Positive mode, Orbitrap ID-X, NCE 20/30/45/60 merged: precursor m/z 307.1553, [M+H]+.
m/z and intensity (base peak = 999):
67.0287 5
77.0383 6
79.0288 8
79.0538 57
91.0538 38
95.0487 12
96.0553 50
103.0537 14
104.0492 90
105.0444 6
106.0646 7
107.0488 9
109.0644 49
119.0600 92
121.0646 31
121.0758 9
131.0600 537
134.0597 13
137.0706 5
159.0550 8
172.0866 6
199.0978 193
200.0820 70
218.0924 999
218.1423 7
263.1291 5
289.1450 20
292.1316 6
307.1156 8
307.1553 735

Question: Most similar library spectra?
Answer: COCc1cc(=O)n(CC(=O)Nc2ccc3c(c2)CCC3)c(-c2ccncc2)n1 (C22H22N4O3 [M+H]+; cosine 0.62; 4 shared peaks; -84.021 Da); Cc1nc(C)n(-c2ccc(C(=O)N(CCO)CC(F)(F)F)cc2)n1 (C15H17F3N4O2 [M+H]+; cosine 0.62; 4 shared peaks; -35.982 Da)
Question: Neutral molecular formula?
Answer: C18H18N4O
Question: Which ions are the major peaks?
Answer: 200.0820 C11H10N3O+; 199.0978 C11H11N4+; 104.0492 C7H6N+; 91.0538 C7H7+; 79.0538 C6H7+
Question: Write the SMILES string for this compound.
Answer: Cc1ccc(-n2nc(C(=O)N(C)c3ccccc3)nc2C)cc1
